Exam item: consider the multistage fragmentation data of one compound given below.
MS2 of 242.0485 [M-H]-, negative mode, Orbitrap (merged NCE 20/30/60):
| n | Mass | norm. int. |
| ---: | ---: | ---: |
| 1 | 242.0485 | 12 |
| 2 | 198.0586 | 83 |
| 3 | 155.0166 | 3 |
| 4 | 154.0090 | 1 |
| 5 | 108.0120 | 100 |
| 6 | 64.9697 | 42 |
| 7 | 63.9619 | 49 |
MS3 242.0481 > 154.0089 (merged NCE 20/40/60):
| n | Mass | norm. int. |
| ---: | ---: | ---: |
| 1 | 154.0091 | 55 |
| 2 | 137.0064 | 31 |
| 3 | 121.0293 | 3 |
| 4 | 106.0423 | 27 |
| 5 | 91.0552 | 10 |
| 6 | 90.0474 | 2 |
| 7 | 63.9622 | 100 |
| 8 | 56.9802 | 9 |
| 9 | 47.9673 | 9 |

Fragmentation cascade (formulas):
C10H12NO4S- -(C3H6NO2)-> C7H6O2S-
1. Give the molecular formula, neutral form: C10H13NO4S
2. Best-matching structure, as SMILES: Cc1ccc(S(=O)(=O)N(C)C)cc1C(=O)O
